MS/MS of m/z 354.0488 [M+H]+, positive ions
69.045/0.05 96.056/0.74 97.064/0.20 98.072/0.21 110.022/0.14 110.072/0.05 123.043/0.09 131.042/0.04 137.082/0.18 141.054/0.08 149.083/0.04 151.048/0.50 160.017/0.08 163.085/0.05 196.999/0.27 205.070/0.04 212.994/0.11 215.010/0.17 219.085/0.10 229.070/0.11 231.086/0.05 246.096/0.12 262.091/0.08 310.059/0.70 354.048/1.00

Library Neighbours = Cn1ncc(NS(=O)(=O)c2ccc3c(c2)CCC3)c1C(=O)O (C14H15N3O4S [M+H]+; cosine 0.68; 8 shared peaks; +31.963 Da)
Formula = C10H10F3N5O4S
Fragments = 310.059 C9H11F3N5O2S+, 151.048 C5H6F3N2+, 96.056 C4H6N3+
Smiles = Cn1ncc(NS(=O)(=O)c2cnn(CC(F)(F)F)c2)c1C(=O)O
Instrument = Bruker timsTOF Pro 2
Collision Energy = 20/40/60 eV combined
Ccs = 175.8
